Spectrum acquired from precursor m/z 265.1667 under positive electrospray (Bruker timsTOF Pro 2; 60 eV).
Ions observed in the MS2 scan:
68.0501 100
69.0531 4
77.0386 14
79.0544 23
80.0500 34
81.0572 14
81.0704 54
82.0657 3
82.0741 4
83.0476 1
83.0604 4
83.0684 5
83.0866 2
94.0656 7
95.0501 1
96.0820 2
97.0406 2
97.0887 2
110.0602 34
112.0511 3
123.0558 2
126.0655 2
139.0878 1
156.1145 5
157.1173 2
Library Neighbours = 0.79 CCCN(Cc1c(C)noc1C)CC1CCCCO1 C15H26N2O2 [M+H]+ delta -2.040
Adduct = [M+H]+
Neutral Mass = 264.1586
Formula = C13H20N4O2
Fragments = 156.1145 C7H14N3O+, 112.0511 C4H6N3O+, 110.0602 C6H8NO+, 94.0656 C6H8N+, 83.0604 C4H7N2+, 80.0500 C5H6N+, 68.0501 C4H6N+
Smiles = Cc1noc(C)c1CNc1nnc(CCC(C)C)o1
